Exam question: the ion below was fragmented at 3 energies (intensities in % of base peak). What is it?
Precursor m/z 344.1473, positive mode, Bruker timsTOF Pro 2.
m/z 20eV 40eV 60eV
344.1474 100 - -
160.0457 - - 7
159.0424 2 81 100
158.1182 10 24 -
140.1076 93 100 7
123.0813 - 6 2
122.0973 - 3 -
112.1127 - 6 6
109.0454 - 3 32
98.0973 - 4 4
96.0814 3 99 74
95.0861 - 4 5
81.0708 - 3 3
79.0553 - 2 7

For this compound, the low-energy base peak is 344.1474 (C17H21F3NO3+) and the high-energy base peak is 159.0424 (C8H6F3+).
Adduct	[M+H]+
Formula	C17H20F3NO3
Smiles	C1CCN(C(=O)Cc2ccc(C(F)(F)F)cc2)CCC1CC(=O)O
